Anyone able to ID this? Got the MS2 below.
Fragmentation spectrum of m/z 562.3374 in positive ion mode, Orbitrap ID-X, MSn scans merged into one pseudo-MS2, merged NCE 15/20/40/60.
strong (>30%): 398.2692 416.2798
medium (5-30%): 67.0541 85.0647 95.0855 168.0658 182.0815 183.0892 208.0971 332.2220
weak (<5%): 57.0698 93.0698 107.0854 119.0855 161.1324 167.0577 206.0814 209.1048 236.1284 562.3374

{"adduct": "[M+H]+", "formula": "C31H47NO8", "name": "3'-Deoxytalopiericidin A1", "smiles": "C(C)(=CCc1nc(OC)c(OC)c(OC2OC(C)C(O)C(O)C2O)c1C)CC=CC(C)=CC(C)C(O)C(C)=CC"}
